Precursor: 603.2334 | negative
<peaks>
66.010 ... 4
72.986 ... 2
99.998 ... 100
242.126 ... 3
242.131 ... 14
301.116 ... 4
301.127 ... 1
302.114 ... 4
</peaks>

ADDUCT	[2M-H]-
FORMULA	C15H18N4OS
SMILES	O=C(Nc1nncs1)NC(c1ccccc1)C1CCCC1
NAME	1-[cyclopentyl(phenyl)methyl]-3-(1,3,4-thiadiazol-2-yl)urea
INSTRUMENT	Bruker timsTOF Pro 2
COLLISION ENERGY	60 eV
CCS	249.4
